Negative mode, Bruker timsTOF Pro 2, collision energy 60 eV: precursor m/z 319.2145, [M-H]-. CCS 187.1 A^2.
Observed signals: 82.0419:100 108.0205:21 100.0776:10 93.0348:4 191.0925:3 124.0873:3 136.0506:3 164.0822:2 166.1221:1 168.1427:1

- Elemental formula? C17H28N4O2
- Structure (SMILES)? C(C)(C)n1nccc1NC(=O)C1CCN(C(=O)C(C)(C)C)CC1
